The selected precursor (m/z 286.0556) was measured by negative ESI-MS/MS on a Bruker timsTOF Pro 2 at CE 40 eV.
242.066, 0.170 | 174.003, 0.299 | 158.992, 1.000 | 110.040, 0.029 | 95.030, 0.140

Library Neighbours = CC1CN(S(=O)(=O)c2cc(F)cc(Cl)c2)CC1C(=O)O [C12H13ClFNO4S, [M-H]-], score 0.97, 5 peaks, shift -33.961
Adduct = [M-H]-
Candidate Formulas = C12H14FNO4S (+0.4 ppm), C8H16ClFN3O3P (+9.4 ppm), C8H10FN7O2S (+9.8 ppm); 38 CHNOPSFCl formulas within 10 ppm
Formula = C12H14FNO4S
Fragments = 242.066 C11H13FNO2S-; 174.003 C6H5FNO2S-; 158.992 C6H4FO2S-; 95.030 C6H4F-
Neutral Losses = CO2 (carbon dioxide) to 242.066
Smiles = O=C(O)C1CCCN(S(=O)(=O)c2ccc(F)cc2)C1
